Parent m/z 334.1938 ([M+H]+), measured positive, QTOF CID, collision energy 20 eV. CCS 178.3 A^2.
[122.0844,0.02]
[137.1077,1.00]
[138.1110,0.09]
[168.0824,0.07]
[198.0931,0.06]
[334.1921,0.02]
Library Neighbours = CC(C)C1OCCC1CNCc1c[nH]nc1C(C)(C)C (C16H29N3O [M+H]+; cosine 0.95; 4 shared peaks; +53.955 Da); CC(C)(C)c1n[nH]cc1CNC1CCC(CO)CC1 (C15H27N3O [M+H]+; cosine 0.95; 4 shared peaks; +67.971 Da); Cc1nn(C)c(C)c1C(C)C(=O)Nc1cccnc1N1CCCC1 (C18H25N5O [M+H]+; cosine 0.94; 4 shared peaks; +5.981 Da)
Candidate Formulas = C18H24FN3O2 (+3.8 ppm), C15H28FN3O2S (-6.3 ppm), C13H25ClFN7 (+6.4 ppm), C16H32NO2PS (-7.8 ppm); 27 CHNOPSFCl formulas within 10 ppm
Formula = C18H24FN3O2
Precursor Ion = C18H25FN3O2+
Fragments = 198.0931 C10H13FNO2+, 168.0824 C9H11FNO+, 137.1077 C8H13N2+
Smiles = CC(C)(C)c1n[nH]cc1CNCCc1cc(F)cc2c1OCOC2
Name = [(3-tert-butyl-1H-pyrazol-4-yl)methyl][2-(6-fluoro-2,4-dihydro-1,3-benzodioxin-8-yl)ethyl]amine
